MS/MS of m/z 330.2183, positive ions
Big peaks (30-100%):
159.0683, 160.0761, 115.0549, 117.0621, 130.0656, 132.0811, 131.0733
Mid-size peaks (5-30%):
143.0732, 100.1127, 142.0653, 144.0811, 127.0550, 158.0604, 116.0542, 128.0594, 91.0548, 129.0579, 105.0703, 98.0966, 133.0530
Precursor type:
[M+H]+
Q: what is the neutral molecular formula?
C19H27N3O2
Fragment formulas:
160.0761 C10H10NO+, 159.0683 C10H9NO+, 115.0549 C9H7+
From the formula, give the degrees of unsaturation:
8
Structure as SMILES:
c12cccc(OCC)c1c(CCNC(=O)N1CCC(CC)C1)c[nH]2
Which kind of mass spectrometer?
Bruker timsTOF Pro 2
Which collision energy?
60 eV
Collision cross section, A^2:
174.8
